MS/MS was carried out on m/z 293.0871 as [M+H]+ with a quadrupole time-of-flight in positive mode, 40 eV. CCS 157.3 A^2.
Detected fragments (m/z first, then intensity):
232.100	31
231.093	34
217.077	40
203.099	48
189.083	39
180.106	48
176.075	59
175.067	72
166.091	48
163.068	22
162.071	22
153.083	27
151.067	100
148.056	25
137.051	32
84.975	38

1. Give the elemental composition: C13H13FN4OS
2. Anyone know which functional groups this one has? amide, aniline nitrogen, benzene ring, aryl fluoride
3. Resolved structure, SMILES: CN1CCCN(C(=O)c2csnn2)c2cc(F)ccc21
